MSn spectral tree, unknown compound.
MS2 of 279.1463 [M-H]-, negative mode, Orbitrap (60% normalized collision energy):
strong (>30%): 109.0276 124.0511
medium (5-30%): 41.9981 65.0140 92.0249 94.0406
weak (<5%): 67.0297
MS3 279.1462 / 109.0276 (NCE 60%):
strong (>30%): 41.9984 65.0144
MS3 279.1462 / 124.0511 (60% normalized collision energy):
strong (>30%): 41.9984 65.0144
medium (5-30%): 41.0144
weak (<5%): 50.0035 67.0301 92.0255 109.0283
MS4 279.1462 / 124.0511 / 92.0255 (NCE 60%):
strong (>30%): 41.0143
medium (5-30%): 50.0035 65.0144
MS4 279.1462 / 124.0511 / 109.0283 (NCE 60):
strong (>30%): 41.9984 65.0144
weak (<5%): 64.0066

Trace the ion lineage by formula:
C13H19N4O3-, minus C9H16NO2 gives C4H3N3O-
C13H19N4O3-, minus C8H13NO2 gives C5H6N3O-, minus CH4O gives C4H2N3-
C13H19N4O3-, minus C8H13NO2 gives C5H6N3O-, minus CH3 gives C4H3N3O-
{"formula": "C13H20N4O3", "smiles": "COc1nccc(NC(=O)NC2CCOC(C)(C)C2)n1"}
